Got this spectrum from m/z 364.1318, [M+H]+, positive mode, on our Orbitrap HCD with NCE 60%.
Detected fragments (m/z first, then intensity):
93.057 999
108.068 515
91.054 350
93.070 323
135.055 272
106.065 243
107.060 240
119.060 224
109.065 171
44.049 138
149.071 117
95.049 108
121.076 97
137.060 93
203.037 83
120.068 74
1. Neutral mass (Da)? 363.1253
2. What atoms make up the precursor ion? C17H22N3O4S+
3. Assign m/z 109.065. C7H9O+
4. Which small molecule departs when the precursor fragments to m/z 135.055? C10H15NO3S
5. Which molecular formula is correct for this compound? C17H21N3O4S
6. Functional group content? amide, methoxy, sulfonamide, benzene ring, pyridine
7. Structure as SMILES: COc1ccc(C)cc1S(=O)(=O)N(C)CC(=O)NCc1ccncc1
